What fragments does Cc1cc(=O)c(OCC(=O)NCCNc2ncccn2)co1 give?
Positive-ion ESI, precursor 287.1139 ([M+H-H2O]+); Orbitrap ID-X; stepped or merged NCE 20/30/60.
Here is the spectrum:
# strong
161.082 [C8H9N4+], 287.115 [C14H15N4O3+], 122.071 [C6H8N3+]
# medium
162.090 [C8H10N4+], 147.066 [C7H7N4+], 134.071, 134.058, 80.049
